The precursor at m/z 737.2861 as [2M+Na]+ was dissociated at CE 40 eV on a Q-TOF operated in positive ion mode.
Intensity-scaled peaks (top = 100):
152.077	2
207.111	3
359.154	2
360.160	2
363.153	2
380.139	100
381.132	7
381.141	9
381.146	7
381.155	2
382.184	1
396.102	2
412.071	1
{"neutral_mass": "357.1489", "formula": "C19H20FN3O3", "groups": "amide; benzene ring; pyridine; pyrrolidine; aryl fluoride", "smiles": "CC(=O)N1CCCC1C(=O)NCc1ccnc(Oc2ccc(F)cc2)c1"}
